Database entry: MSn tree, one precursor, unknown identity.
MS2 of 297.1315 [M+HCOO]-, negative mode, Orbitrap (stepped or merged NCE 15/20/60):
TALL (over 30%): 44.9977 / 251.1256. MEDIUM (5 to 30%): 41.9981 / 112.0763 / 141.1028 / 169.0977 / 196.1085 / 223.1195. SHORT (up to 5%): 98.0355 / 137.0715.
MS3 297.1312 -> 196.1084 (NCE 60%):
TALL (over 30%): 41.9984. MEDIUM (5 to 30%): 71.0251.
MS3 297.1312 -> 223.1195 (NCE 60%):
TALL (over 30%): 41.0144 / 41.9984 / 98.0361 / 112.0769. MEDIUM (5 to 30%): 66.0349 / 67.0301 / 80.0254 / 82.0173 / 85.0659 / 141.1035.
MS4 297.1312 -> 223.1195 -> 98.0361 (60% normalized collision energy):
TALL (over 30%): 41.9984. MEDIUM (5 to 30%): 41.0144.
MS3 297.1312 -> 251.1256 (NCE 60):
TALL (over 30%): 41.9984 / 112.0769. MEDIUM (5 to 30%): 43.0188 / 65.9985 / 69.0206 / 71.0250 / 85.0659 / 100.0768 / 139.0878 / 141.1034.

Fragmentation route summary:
C11H17N6O4- -(CH2N2O2)-> C10H15N4O2-
C11H17N6O4- -(CH2O2)-> C10H15N6O2-
1. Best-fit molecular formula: C10H16N6O2
2. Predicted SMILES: O=C1NCCN(C(=O)Cn2cnnn2)C1C(C)C
